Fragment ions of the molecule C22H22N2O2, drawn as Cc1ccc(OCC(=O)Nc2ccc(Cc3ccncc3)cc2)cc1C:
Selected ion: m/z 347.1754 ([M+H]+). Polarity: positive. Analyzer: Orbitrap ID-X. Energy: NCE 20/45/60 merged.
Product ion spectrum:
"m/z","intensidad","asignación"
"105.0695","2","C8H9+"
"107.0851","4","C8H11+"
"123.0237","3",""
"135.0800","14","C9H11O+"
"182.0964","3",""
"183.1041","9",""
"184.0993","16","C12H12N2+"
"185.1070","3","C12H13N2+"
"197.1071","4","C13H13N2+"
"225.1021","83","C14H13N2O+"
"302.1047","2",""
"347.1748","100","C22H23N2O2+"
